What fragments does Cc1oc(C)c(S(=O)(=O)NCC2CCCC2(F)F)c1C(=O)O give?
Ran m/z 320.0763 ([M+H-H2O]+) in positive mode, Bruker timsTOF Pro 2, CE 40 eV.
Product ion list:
77.039 10
79.055 38
80.027 8
85.012 7
85.045 7
97.008 5
97.045 10
99.061 31
121.030 8
122.036 63
126.985 6
137.023 9
138.031 30
150.985 9
168.996 48
187.007 100
202.018 11
204.996 24
214.017 100
